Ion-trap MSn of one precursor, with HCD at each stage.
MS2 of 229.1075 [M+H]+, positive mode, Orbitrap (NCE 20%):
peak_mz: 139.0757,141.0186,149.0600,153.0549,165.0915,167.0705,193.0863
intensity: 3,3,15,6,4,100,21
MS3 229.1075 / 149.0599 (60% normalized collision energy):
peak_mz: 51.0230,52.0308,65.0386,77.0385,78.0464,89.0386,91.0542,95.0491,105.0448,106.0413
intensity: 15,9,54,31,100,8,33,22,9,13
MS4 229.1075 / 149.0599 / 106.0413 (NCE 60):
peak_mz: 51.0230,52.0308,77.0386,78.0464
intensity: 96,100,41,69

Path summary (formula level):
C11H17O5+, minus C2H8O3 gives C9H9O2+, minus C2H3O gives C7H6O+
- Composition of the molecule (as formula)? C11H16O5
- Which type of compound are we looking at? Pyranones and derivatives
- What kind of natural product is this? Polyketides / Cyclic polyketides
- Proposed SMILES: COc1cc(=O)oc(C(C)C(C)O)c1CO
- Any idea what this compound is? (7S,8R)-(-)-Chlamydospordiol
